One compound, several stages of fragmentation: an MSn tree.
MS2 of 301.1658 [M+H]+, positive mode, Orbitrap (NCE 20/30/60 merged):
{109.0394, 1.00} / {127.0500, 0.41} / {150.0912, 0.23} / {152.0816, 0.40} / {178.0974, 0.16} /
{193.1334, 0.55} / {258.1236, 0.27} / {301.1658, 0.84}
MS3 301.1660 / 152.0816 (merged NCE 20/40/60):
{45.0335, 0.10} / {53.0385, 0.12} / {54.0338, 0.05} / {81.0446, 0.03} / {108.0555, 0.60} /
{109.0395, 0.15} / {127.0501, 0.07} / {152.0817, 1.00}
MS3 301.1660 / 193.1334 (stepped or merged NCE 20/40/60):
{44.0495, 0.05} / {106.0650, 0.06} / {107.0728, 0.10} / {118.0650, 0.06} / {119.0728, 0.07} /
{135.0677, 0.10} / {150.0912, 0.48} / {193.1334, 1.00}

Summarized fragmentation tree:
C16H21N4O2+, minus C9H11NO gives C7H10N3O+
C16H21N4O2+, minus C5H4N2O gives C11H17N2O+
FORMULA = C16H20N4O2
SMILES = COc1cccc(N2CCN(C(=O)c3[nH]ncc3C)CC2)c1
